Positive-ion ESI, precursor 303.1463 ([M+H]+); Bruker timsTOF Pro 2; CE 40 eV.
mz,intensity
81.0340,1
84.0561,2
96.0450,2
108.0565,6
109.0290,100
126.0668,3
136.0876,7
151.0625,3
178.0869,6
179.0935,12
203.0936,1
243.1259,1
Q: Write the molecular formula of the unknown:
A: C15H18N4O3
Q: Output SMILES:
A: CC(=O)Nc1ccn(C2CCN(C(=O)c3occc3C)C2)n1
Q: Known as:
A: N-{1-[1-(3-methylfuran-2-carbonyl)pyrrolidin-3-yl]-1H-pyrazol-3-yl}acetamide
